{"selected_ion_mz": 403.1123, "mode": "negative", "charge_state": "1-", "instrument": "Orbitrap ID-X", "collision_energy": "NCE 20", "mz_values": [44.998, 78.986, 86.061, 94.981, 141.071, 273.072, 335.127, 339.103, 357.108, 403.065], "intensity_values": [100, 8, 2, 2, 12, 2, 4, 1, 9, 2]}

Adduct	[M+HCOO]-
Formula	C22H18N2OS
Fragments	357.108 C22H17N2OS-, 141.071 C11H9-
Smiles	O=C(Cc1cccc2ccccc12)NCc1cncc(-c2ccsc2)c1
